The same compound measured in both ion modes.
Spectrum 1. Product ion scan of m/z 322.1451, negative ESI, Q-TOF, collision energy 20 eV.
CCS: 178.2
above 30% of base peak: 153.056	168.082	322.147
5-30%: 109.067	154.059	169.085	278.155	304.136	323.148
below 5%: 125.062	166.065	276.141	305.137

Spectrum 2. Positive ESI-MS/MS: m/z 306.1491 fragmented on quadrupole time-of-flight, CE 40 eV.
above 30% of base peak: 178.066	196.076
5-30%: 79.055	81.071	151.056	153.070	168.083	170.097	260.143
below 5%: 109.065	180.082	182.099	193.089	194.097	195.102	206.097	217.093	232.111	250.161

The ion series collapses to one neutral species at 323.1524 from 322.1451 as [M-H]-, 323.1524 from 306.1491 as [M+H-H2O]+.
FORMULA	C20H21NO3
FRAGMENTS	from the [M+H-H2O]+ precursor, 260.143 C19H18N+, 196.076 C13H10NO+, 178.066 C13H8N+, 170.097 C12H12N+, 81.071 C6H9+
SMILES	O=C(O)C1CCCCC1C(=O)Nc1ccccc1-c1ccccc1
NAME	2-[([1,1'-biphenyl]-2-ylamino)carbonyl]cyclohexanecarboxylic acid
